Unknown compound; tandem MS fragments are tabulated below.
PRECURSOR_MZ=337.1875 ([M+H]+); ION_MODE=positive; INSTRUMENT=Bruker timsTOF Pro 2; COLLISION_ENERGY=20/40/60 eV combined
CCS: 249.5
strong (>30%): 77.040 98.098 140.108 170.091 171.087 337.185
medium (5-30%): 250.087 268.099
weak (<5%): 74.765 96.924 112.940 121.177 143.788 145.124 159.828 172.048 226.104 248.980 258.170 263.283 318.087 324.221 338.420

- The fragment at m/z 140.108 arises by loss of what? C8H11N3O3
- Molecular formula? C16H24N4O4
- Unsaturation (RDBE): 7
- Annotation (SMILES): CC(=O)NC(CC1CCC1)C(=O)N1CC(OCc2nc(C)no2)C1
